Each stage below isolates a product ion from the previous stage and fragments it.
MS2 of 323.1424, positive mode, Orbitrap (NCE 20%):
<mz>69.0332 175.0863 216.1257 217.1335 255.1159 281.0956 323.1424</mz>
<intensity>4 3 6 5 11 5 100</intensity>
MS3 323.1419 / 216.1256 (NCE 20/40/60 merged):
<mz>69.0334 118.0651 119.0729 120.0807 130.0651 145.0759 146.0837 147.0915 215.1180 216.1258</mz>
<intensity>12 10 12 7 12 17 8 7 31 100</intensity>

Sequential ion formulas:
C16H23N2O3S+, minus C3H7O2S gives C13H16N2O+
Adduct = [M+H]+
Formula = C16H22N2O3S
Smiles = CC(C)S(=O)(=O)Nc1ccc2c(c1)CN(C(=O)C1CC1)CC2
